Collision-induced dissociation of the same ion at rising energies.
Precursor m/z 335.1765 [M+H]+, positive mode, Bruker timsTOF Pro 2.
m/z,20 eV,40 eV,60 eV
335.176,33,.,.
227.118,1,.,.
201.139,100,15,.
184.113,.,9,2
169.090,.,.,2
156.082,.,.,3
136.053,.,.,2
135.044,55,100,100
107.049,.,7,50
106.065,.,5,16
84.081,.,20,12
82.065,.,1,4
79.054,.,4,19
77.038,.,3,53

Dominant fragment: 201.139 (C13H17N2+) at low energy, 135.044 (C8H7O2+) at high energy.
Question: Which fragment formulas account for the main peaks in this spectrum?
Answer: 201.139 C13H17N2+, 135.044 C8H7O2+, 107.049 C7H7O+, 106.065 C7H8N+, 84.081 C5H10N+, 79.054 C6H7+, 77.038 C6H5+
Question: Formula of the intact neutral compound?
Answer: C21H22N2O2
Question: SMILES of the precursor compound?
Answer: Cc1ccc(C(=O)N2CCC(c3cc4ccccc4[nH]3)CC2)c(O)c1
